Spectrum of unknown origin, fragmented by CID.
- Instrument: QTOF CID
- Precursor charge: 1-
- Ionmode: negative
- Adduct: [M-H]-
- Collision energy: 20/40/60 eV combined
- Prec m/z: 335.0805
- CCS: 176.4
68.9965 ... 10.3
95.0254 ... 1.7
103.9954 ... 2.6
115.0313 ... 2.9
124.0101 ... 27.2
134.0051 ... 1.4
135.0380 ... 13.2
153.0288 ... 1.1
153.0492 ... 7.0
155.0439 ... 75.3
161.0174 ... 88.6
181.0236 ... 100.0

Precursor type [M-H]-; M(neutral) = 335.0805 + 1.0073 = 336.0878 Da.
Accurate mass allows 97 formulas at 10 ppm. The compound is C12H15F3N4O2S (+3.0 ppm, 6 rings plus double bonds).
Subformula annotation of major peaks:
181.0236 C5H4F3N2O2-, loss of C7H10N2S
161.0174 C8H5N2S-, loss of C4H9F3N2O2
155.0439 C4H6F3N2O-, loss of C8H8N2OS
153.0492 C7H9N2S-, loss of C5H5F3N2O2
135.0380 C4H5F2N2O-, loss of C8H9FN2OS
124.0101 C5H4N2S-, loss of C7H10F3N2O2
68.9965 CF3-, loss of C11H14N4O2S
Annotation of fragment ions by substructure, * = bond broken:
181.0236 *C(=O)NCC(=O)NCC(F)(F)F
155.0439 *NCC(=O)NCC(F)(F)F
153.0492 *Nc1ccc(SCC)nc1
124.0101 *Nc1ccc(S*)nc1
The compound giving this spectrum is 2-({[6-(ethylsulfanyl)pyridin-3-yl]carbamoyl}amino)-N-(2,2,2-trifluoroethyl)acetamide, C12H15F3N4O2S, SMILES CCSc1ccc(NC(=O)NCC(=O)NCC(F)(F)F)cn1.
